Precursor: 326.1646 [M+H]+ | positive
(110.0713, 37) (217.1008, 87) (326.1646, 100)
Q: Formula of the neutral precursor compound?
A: C14H23N5O2S
Q: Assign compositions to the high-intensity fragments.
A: 217.1008 C9H17N2O2S+, 110.0713 C5H8N3+
Q: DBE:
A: 6
Q: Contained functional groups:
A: tertiary amine, sulfonamide, piperidine
Q: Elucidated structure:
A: O=S(=O)(NC1CCCN(Cc2nnc3n2CCC3)C1)C1CC1
Q: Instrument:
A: Orbitrap ID-X
Q: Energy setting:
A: 20% (normalized)
